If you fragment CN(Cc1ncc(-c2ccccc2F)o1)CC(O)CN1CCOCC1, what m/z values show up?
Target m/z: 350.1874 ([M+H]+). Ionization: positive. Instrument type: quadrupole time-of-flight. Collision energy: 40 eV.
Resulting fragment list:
ms2 <- data.frame(mz = c(100.076, 176.051, 144.102, 121.045, 102.091, 98.060, 263.120, 187.144),
  intensity = c(999, 441, 419, 414, 208, 45, 27, 27))
CCS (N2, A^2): 182.5
